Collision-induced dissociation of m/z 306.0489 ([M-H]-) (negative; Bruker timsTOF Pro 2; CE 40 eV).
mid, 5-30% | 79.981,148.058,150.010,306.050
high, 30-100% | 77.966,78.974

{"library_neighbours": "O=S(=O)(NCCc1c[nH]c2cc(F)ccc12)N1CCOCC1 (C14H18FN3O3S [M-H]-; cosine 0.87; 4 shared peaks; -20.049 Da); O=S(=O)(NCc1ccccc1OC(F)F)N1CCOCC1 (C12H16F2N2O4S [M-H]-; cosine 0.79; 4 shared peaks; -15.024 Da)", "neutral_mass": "307.0558", "candidate_formulas": "C19H11ClFN (-0.7 ppm), C13H19Cl2NOS (-0.9 ppm), C11H15ClFN3O2S (+1.4 ppm), C9H14FN5O2S2 (-3.6 ppm), C16H12ClF2NO (-4.5 ppm); 63 CHNOPSFCl formulas within 10 ppm", "formula": "C11H15ClFN3O2S", "fragments": "148.058 C9H7FN-, 79.981 H2NO2S-, 77.966 NO2S-", "smiles": "c1(F)cc(CN2CCN(S(N)(=O)=O)CC2)ccc1Cl", "name": "4-[(4-chloro-3-fluorophenyl)methyl]piperazine-1-sulfonamide"}
